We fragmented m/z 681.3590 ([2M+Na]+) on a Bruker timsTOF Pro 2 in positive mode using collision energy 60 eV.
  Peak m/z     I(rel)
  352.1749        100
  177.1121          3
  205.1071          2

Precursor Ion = C34H46N10NaO4+
Formula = C17H23N5O2
Smiles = CN(C)CCn1ccc(NC(=O)C2NCCOc3ccccc32)n1
Name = N-{1-[2-(dimethylamino)ethyl]-1H-pyrazol-3-yl}-2,3,4,5-tetrahydro-1,4-benzoxazepine-5-carboxamide
